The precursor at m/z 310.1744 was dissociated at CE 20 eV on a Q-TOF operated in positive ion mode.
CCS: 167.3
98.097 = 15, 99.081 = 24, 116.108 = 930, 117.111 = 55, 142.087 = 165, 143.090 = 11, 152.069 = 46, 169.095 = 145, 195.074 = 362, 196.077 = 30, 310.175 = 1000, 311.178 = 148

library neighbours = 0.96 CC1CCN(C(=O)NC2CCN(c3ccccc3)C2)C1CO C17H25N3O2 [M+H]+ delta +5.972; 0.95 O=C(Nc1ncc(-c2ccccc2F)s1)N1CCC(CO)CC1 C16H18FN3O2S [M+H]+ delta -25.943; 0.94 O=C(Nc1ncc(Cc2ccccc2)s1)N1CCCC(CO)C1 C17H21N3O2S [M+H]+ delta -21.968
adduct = [M+H]+
candidate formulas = C13H22F3N3O2 (+2.3 ppm), C10H23N5O6 (+7.4 ppm), C12H24FN3O5 (-9.3 ppm); 19 CHNOPSFCl formulas within 10 ppm
formula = C13H22F3N3O2
precursor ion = C13H23F3N3O2+
name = 2-(hydroxymethyl)-3-methyl-N-[1-(2,2,2-trifluoroethyl)pyrrolidin-3-yl]pyrrolidine-1-carboxamide
smiles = C1CN(CC(F)(F)F)CC1NC(=O)N1CCC(C)C1CO
